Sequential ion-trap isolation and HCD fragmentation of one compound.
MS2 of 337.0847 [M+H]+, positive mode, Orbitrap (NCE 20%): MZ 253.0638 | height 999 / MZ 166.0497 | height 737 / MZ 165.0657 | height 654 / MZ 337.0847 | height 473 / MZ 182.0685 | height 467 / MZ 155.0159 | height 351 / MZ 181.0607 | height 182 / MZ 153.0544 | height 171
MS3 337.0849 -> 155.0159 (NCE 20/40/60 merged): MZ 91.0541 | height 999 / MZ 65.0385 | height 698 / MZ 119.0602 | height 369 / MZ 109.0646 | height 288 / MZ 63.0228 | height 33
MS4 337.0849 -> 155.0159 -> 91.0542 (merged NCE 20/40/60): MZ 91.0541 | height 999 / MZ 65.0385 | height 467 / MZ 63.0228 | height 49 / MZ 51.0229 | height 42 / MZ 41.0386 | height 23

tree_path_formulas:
C15H17N2O5S+ -(C8H10N2O3)-> C7H7O2S+ -(O2S)-> C7H7+
- Elemental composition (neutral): C15H16N2O5S
- Top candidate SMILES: N(Nc1oc(C)cc(=O)c1C(C)=O)S(=O)(=O)c1ccc(C)cc1
